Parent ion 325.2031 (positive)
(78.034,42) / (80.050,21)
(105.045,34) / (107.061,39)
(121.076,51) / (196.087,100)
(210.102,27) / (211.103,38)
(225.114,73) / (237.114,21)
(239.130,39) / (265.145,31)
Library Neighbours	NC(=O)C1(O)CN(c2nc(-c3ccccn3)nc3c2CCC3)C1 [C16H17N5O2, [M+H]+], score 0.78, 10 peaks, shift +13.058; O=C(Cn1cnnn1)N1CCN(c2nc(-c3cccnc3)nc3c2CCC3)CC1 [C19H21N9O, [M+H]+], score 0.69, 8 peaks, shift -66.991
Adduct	[M+H]+
Formula	C19H24N4O
Fragments	239.130 C14H15N4+, 225.114 C13H13N4+, 196.087 C12H10N3+, 121.076 C7H9N2+, 78.034 C5H4N+
Groups	pyridine, morpholine, pyrimidine
Smiles	CC(C)C1CN(c2nc(-c3ccccn3)nc3c2CCC3)CCO1
Instrument	Bruker timsTOF Pro 2
Collision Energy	60 eV
Ccs	181.3
